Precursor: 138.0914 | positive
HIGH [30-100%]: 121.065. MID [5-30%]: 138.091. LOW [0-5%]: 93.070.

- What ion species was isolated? [M+H]+
- Neutral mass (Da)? 137.0841
- Which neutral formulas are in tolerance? C8H11NO (+0.4 ppm)
- Deduce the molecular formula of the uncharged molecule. C8H11NO
- Assigned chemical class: Phenethylamines
- Structure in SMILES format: NCCc1cccc(O)c1
- Compound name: m-Tyramine
- Which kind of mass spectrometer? Orbitrap ID-X
- Energy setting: 15% (normalized)
